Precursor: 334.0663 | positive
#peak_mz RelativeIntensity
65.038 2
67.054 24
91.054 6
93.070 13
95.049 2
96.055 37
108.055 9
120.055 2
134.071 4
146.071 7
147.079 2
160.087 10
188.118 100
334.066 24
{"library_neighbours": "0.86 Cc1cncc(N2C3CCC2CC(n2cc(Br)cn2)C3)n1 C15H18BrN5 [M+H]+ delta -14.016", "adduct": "[M+H]+", "formula": "C14H16BrN5", "fragments": "188.118 C11H14N3+; 96.055 C4H6N3+; 67.054 C5H7+", "groups": "piperidine, pyrrolidine, pyrazole, pyrimidine, aryl bromide", "smiles": "Brc1cnn(C2CC3CCC(C2)N3c2ncccn2)c1", "instrument": "Orbitrap ID-X", "collision_energy": "NCE 20/30/60 merged"}
